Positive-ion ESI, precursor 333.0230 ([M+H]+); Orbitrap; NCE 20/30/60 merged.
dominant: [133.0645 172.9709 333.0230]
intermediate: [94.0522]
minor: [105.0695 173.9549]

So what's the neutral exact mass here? 332.0160. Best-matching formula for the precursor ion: C15H14BrN2O2+. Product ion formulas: 172.9709 C5H6BrN2+; 133.0645 C9H9O+; 94.0522 C5H6N2+. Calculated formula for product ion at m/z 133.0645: C9H9O+. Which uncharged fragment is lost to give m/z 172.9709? C10H8O2. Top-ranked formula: C15H13BrN2O2. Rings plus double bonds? 10. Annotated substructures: amide, benzene ring, pyridine, aryl bromide. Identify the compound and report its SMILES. O=C(Cc1ccc2c(c1)CCO2)Nc1ccc(Br)cn1.
